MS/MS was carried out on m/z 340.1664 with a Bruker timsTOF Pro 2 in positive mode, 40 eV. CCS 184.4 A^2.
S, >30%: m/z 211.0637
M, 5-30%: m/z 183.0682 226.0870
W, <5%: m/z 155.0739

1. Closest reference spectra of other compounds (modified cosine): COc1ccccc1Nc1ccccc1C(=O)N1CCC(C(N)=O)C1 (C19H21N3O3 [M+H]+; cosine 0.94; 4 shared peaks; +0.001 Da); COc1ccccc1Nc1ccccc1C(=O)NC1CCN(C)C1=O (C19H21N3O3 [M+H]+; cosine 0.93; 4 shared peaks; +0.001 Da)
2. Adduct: [M+H]+
3. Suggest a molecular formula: C19H21N3O3
4. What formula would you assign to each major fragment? 226.0870 C14H12NO2+, 211.0637 C13H9NO2+, 183.0682 C12H9NO+
5. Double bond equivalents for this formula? 11
6. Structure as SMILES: COc1ccccc1Nc1ccccc1C(=O)NC1CCC(=O)NC1
